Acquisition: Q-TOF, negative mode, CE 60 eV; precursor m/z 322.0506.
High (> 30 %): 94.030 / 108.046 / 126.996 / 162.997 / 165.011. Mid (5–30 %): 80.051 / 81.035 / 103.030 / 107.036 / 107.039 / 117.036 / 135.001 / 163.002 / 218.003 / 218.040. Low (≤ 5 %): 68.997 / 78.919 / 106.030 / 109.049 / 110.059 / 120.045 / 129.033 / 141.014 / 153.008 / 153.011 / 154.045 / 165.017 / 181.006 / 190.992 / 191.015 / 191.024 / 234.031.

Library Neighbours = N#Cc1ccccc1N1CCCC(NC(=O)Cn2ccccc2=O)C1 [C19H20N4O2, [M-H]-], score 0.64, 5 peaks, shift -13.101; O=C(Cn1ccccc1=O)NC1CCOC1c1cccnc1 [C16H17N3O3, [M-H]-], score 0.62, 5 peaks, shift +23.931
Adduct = [M-H]-
Neutral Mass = 323.0561
Formula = C15H14ClNO5
Fragments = 165.011 C9H6ClO-; 162.997 C9H4ClO-; 135.001 C8H4Cl-; 126.996 C6H4ClO-; 108.046 C6H6NO-; 94.030 C5H4NO-; 81.035 C5H5O-; 80.051 C5H6N-
Smiles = O=C(O)C1COCCN1C(=O)C1=Cc2cc(Cl)ccc2OC1
